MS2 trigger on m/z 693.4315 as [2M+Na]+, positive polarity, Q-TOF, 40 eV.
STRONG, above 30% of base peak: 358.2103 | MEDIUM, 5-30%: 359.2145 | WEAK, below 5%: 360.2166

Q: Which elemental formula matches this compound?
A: C18H29N3O3
Q: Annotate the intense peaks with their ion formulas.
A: 358.2103 C18H29N3NaO3+
